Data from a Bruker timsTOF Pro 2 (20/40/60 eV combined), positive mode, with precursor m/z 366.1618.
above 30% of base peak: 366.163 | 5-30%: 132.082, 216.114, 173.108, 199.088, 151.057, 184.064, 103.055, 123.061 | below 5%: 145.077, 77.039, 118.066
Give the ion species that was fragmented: [M+H]+
Monoisotopic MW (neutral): 365.1540
Which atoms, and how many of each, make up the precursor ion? C21H21FN3O2+
Fragmentation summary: 151.057 C9H8FO+, 123.061 C8H8F+
m/z 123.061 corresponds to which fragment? C8H8F+
What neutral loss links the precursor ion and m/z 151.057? C12H13N3O
Which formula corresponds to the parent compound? C21H20FN3O2
Degrees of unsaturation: 13
functional_groups: amide; benzene ring; pyrazole; aryl fluoride
Structure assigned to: 5-ethyl-N-[(4S)-8-fluoro-3,4-dihydro-2H-1-benzopyran-4-yl]-1-phenyl-1H-pyrazole-4-carboxamide
Annotated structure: CCc1c(C(=O)NC2CCOc3c(F)cccc32)cnn1-c1ccccc1
